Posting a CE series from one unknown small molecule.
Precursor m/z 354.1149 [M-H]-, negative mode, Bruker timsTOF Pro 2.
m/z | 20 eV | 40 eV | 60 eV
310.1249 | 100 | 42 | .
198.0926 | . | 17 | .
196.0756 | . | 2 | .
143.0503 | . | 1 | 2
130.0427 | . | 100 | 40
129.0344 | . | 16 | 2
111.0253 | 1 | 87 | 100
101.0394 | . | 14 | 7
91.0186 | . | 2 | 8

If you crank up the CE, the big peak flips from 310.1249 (C19H17FNO2-) to 111.0253 (C6H4FO-).
fragments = 310.1249 C19H17FNO2-, 198.0926 C13H12NO-, 130.0427 C9H6O-, 129.0344 C9H5O-, 111.0253 C6H4FO-, 101.0394 C8H5-
formula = C20H18FNO4
smiles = O=C(O)c1cc2cc(CN3CCC(Oc4cccc(F)c4)C3)ccc2o1
